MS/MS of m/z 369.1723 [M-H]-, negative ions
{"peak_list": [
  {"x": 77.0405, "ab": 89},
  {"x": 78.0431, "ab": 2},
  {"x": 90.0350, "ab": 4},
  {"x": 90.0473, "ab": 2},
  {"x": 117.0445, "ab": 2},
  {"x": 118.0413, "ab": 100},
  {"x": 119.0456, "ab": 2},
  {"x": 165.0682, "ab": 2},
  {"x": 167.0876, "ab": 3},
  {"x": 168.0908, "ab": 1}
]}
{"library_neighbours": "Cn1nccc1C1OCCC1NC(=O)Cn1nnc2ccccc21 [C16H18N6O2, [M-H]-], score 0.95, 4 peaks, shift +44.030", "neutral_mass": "370.1794", "formula": "C23H22N4O", "fragments": "118.0413 C6H4N3-, 77.0405 C6H5-", "groups": "amide; benzene ring", "smiles": "O=C(Cn1nnc2ccccc21)NCCC(c1ccccc1)c1ccccc1", "instrument": "Bruker timsTOF Pro 2", "collision_energy": "60 eV", "ccs": "193.4"}
